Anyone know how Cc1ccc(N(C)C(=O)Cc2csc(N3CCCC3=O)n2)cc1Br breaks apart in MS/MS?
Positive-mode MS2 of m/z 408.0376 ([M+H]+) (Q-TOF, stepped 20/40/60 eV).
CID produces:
**abundant (> 30 %)** 181.044 [C8H9N2OS+],408.037 [C17H19BrN3O2S+]
**less abundant (5–30 %)** 120.068,137.071,153.049 [C7H9N2S+],184.984 [C7H8BrN+],200.007 [C8H11BrN+],209.038
**low abundance (≤ 5 %)** 121.076
